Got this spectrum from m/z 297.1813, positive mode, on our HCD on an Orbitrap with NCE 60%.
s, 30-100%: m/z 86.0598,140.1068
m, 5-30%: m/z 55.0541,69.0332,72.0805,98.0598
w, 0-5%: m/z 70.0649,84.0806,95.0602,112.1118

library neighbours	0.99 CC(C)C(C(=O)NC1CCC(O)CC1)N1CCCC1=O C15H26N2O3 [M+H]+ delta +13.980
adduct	[M+H]+
formula	C15H24N2O4
fragments	140.1068 C8H14NO+, 98.0598 C5H8NO+, 86.0598 C4H8NO+, 72.0805 C4H10N+, 69.0332 C4H5O+
smiles	CC(C)C(C(=O)N1CC2COCC(C1)O2)N1CCCC1=O
